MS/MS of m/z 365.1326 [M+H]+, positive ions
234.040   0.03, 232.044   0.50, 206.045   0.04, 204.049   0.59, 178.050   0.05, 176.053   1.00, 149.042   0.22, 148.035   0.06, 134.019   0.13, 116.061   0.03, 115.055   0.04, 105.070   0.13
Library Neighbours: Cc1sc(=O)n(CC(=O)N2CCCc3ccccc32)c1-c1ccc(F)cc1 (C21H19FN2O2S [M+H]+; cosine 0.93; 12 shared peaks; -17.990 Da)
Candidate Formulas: C29H16 (+0.3 ppm), C21H20N2O2S (+2.1 ppm), C11H26FN2O6PS (+5.5 ppm); 116 CHNOPSFCl formulas within 10 ppm
Formula: C21H20N2O2S
Precursor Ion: C21H21N2O2S+
Fragments: 232.044 C12H10NO2S+; 204.049 C11H10NOS+; 176.053 C10H10NS+; 115.055 C9H7+; 105.070 C8H9+
Rdbe: 13
Groups: amide, benzene ring, thiazole
Smiles: C(=O)(Cn1c(-c2ccc(C)cc2)csc1=O)N1CCCc2ccccc21
Name: 4-(4-methylphenyl)-3-[2-oxo-2-(1,2,3,4-tetrahydroquinolin-1-yl)ethyl]-2,3-dihydro-1,3-thiazol-2-one
Instrument: Bruker timsTOF Pro 2
Collision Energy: 20/40/60 eV combined
Ccs: 176.5
